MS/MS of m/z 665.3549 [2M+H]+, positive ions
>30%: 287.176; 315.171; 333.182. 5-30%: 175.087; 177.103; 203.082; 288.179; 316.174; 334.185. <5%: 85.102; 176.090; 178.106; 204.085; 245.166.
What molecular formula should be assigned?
C18H24N2O4
Fragment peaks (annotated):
333.182 C18H25N2O4+, 315.171 C18H23N2O3+, 287.176 C17H23N2O2+, 203.082 C11H11N2O2+, 177.103 C10H13N2O+, 175.087 C10H11N2O+
Molecular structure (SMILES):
CCC(CC)(CC(=O)Nc1ccc(N2CCCC2=O)cc1)C(=O)O
MS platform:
Bruker timsTOF Pro 2
Energy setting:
stepped 20/40/60 eV
Collision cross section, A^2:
253.9
